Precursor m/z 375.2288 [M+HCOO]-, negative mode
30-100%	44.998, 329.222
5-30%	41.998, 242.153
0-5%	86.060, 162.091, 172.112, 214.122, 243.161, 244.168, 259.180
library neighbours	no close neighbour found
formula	C20H30N2O2
precursor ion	C21H31N2O4-
fragments	329.222 C20H29N2O2-; 41.998 CNO-
smiles	CC(C)NC(=O)C1(c2ccc(NC(=O)C(C)C)cc2)CCCCC1
instrument	Orbitrap ID-X
collision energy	merged NCE 15/20/60
